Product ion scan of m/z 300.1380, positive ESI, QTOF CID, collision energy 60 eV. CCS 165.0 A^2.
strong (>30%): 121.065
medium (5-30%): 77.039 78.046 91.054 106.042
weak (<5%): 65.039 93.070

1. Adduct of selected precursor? [M+H]+
2. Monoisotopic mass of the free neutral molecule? 299.1304
3. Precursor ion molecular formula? C13H22N3O3S+
4. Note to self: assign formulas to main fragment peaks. 121.065 C8H9O+, 91.054 C7H7+, 78.046 C6H6+, 77.039 C6H5+
5. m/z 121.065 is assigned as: C8H9O+
6. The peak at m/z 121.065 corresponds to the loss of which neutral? C5H13N3O2S
7. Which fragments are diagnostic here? 121.065 = methoxybenzyl; 91.054 = benzyl/tropylium; 77.039 = phenyl
8. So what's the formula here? C13H21N3O3S
9. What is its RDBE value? 5
10. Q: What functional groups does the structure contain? methoxy; tertiary amine; sulfonamide; benzene ring
11. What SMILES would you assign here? COc1ccc(CN2CCCN(S(N)(=O)=O)CC2)cc1
